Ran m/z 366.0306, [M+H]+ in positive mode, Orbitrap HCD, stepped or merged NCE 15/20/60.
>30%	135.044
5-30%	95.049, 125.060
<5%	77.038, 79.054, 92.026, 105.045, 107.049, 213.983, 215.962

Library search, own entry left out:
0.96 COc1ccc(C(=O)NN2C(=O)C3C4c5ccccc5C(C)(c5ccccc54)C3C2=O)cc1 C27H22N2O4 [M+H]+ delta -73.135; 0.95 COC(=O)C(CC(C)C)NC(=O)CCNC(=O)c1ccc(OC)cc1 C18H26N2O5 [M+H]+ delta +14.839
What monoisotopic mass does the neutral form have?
365.0222
Composition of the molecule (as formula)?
C17H13Cl2NO4
Write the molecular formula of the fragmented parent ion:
C17H14Cl2NO4+
Which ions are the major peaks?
213.983 C9H6Cl2NO+, 135.044 C8H7O2+, 95.049 C6H7O+
What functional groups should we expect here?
lactam; ketone; alcohol; methoxy; benzene ring; aryl chloride
Proposed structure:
COc1ccc(C(=O)CC2(O)C(=O)Nc3c(Cl)ccc(Cl)c32)cc1
Name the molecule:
YK-4-279
